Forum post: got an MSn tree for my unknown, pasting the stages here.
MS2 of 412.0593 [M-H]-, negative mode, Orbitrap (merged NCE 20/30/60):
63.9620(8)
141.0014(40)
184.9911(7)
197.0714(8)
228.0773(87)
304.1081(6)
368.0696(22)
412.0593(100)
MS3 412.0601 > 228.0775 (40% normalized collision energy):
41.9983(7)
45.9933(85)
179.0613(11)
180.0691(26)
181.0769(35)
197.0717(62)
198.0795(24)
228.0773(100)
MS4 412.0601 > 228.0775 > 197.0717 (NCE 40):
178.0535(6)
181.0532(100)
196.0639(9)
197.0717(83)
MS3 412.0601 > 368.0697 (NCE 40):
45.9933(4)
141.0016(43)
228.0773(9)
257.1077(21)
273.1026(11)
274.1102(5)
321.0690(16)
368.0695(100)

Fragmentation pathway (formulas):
C19H14N3O6S- -(C7H4O4S)-> C12H10N3O2- -(HNO)-> C12H9N2O-
C19H14N3O6S- -(CO2)-> C18H14N3O4S-
{"formula": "C19H15N3O6S", "smiles": "Cc1cc([N+](=O)[O-])c(NS(=O)(=O)c2cccc(C(=O)O)c2)cc1-c1cccnc1", "name": "Alofanib"}
